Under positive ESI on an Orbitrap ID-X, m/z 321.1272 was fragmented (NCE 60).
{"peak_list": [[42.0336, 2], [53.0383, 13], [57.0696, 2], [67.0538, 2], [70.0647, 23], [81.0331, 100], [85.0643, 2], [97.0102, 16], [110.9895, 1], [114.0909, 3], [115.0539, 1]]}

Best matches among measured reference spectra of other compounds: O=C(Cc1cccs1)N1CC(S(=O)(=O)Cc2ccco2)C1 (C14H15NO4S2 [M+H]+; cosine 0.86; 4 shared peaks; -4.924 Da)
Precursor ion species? [M+H]+
Possible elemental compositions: C9H20N8OS2 (-0.7 ppm), C16H20N2O3S (+1.4 ppm), C11H21ClN6OS (+4.1 ppm), C15H25ClO3S (-4.3 ppm), C13H18F2N2O5 (+4.8 ppm); 29 CHNOPSFCl formulas within 5 ppm
Candidate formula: C16H20N2O3S
Structure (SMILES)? O=C(NCc1cccs1)N(Cc1ccco1)C1CCOCC1
